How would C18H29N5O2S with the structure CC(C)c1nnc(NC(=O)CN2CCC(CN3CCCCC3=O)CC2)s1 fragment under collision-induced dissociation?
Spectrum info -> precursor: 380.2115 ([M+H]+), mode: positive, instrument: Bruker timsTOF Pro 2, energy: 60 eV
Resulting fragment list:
81.070 (6) "C6H9+"; 82.066 (16) "C5H8N+"; 84.081 (34) "C5H10N+"; 94.065 (6) "C6H8N+"; 95.073 (5) "C6H9N+"; 100.076 (7) "C5H10NO+"; 108.081 (5) "C7H10N+"; 110.097 (100) "C7H12N+"; 112.076 (25) "C6H10NO+"; 112.112 (6) "C7H14N+"; 122.097 (5) "C8H12N+"; 138.128 (9) "C9H16N+"; 148.113 (4) "C10H14N+"; 150.128 (8) "C10H16N+"; 152.108 (6) "C9H14NO+"; 166.124 (73) "C10H16NO+"; 180.139 (17) "C11H18NO+"; 209.166 (30) "C12H21N2O+"
